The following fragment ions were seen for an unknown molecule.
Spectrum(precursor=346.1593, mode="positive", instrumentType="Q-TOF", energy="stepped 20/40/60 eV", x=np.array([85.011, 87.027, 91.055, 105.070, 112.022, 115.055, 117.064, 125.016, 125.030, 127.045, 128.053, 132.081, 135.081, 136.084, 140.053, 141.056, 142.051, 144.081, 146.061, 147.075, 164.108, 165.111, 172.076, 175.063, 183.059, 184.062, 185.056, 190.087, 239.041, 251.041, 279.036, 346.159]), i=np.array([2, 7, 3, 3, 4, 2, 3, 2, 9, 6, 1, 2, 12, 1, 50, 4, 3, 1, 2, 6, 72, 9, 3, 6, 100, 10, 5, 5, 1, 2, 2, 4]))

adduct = [M+H]+
formula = C18H23N3O2S
smiles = CCc1cnc(CCNC(=O)N2CCc3c(cccc3OC)C2)s1
